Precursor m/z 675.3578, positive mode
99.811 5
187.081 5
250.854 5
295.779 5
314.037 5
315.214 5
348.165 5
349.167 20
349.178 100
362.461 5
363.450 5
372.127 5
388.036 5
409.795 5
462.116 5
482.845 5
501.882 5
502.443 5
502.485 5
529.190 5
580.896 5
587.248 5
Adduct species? [2M+Na]+. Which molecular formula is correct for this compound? C17H22N6O. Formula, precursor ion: C34H44N12NaO2+. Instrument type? Bruker timsTOF Pro 2. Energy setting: 20/40/60 eV combined. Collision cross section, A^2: 255.2.
